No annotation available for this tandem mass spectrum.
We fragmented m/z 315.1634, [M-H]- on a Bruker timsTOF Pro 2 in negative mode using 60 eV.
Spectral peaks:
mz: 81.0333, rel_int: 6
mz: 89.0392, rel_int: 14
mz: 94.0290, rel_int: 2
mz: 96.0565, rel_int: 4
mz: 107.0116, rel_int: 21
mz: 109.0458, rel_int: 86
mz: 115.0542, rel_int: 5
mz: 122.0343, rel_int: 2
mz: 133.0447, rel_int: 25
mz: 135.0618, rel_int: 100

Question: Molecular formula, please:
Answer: C17H21FN4O
Question: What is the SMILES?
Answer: Cn1nccc1NC(=O)N1CCC(Cc2cccc(F)c2)CC1
